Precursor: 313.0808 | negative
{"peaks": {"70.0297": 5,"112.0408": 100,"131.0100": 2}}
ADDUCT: [M-H]-
FORMULA: C14H13F3N2O3
FRAGMENTS: 112.0408 C5H6NO2-, 70.0297 C3H4NO-
SMILES: O=C(NCCN1C(=O)CCCC1=O)c1cc(F)c(F)c(F)c1
INSTRUMENT: Bruker timsTOF Pro 2
COLLISION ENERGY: 40 eV
CCS: 162.5
